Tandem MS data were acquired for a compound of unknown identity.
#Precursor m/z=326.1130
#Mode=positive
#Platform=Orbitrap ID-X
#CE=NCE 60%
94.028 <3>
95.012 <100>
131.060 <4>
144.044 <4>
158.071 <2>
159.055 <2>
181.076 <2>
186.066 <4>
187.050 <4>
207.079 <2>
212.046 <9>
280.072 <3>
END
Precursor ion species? [M+H]+
Exercise: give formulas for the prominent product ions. 212.046 C11H6N3O2+, 187.050 C10H7N2O2+, 186.066 C10H8N3O+, 95.012 C5H3O2+
Fragment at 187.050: C10H7N2O2+
What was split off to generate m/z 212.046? C6H10O2
Candidate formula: C17H15N3O4
RDBE: 12
Putative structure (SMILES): CCOC(=O)c1cnn(-c2ccccc2)c1NC(=O)c1ccco1
